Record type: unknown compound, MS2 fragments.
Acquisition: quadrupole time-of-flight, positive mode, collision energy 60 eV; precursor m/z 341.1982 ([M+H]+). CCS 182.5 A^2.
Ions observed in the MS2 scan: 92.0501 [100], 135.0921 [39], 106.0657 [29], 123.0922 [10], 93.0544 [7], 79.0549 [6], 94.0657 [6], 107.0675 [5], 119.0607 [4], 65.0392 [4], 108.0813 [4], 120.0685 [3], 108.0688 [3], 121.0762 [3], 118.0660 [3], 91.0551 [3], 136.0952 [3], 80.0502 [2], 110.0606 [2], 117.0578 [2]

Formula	C19H24N4O2
Smiles	CCC(=O)NC(C(=O)NCc1cccnc1N(C)C)c1ccccc1
Name	N-[({[2-(dimethylamino)pyridin-3-yl]methyl}carbamoyl)(phenyl)methyl]propanamide
